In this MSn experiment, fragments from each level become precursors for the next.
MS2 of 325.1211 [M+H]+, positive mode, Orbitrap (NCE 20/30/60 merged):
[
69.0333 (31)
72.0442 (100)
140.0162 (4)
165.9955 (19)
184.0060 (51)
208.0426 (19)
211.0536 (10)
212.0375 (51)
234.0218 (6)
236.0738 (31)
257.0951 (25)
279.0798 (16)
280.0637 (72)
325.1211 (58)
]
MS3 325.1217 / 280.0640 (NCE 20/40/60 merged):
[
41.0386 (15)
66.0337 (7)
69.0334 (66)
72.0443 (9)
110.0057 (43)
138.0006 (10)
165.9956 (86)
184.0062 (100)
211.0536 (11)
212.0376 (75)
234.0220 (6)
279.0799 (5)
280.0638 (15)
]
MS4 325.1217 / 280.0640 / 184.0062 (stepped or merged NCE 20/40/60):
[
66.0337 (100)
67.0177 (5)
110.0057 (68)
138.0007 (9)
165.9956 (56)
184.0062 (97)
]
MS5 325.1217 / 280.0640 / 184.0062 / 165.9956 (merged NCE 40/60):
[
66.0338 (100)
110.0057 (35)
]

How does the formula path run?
C15H21N2O4S+, minus C2H7N gives C13H14NO4S+
Molecular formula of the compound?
C15H20N2O4S
Putative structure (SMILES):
CCOC(=O)c1c(NC(=O)C2CC2)sc(C(=O)N(C)C)c1C
